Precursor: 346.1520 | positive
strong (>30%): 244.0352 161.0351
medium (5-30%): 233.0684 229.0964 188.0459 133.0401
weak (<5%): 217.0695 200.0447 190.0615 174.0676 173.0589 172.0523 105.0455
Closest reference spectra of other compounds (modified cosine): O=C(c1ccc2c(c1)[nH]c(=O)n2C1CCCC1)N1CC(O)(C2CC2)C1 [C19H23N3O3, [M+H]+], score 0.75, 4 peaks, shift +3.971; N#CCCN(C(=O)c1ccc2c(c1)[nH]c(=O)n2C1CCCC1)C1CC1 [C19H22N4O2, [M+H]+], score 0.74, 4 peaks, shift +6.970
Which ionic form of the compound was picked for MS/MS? [M+H]+
Suggest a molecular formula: C16H19N5O4
What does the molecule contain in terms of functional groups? amide, benzene ring, imidazole
Connectivity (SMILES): NC(=O)C(NC(=O)c1ccc2c(c1)[nH]c(=O)n2C1CCCC1)C(N)=O
Instrument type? Bruker timsTOF Pro 2
Collision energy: 40 eV
CCS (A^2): 191.0
